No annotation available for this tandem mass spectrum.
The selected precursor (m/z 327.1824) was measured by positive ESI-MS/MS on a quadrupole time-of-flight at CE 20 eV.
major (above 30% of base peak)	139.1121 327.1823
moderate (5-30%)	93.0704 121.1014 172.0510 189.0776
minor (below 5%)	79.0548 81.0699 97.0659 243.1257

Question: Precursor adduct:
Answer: [M+H]+
Question: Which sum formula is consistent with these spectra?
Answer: C18H22N4O2
Question: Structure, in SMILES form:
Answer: CC1(C)C(NC(=O)c2cccc(-n3cncn3)c2)C2CCCOC21
